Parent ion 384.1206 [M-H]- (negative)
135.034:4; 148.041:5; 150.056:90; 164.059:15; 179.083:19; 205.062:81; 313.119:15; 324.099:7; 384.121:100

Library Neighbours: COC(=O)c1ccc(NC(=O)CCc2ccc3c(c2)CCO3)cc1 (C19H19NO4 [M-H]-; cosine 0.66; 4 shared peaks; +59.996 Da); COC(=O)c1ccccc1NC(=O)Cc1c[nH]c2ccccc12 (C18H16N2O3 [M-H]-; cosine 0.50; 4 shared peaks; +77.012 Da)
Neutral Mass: 385.1274
Formula: C19H19N3O6
Fragments: 324.099 C17H14N3O4-, 313.119 C17H17N2O4-, 205.062 C10H9N2O3-, 179.083 C9H11N2O2-, 164.059 C8H8N2O2-, 150.056 C8H8NO2-, 148.041 C8H6NO2-, 135.034 C7H5NO2-
Rdbe: 12
Smiles: CNC(=O)c1ccc(OC)c(NC(=O)C(=O)Nc2ccc(C(=O)OC)cc2)c1
Name: methyl 4-({[2-methoxy-5-(methylcarbamoyl)phenyl]carbamoyl}formamido)benzoate
Instrument: Bruker timsTOF Pro 2
Collision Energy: 20 eV
Ccs: 202.5
